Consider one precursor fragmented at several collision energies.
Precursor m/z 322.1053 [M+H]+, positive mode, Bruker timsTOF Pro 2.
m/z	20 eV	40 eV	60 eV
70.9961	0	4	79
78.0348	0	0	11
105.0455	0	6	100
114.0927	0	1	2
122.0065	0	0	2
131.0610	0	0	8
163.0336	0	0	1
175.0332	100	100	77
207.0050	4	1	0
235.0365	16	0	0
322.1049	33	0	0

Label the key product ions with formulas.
235.0365 C11H11N2S2+, 175.0332 C9H7N2S+, 78.0348 C5H4N+, 70.9961 C3H3S+
Determine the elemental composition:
C15H19N3OS2
What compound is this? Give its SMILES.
c1ccc(-c2nc(CSCCN3CCOCC3)cs2)nc1
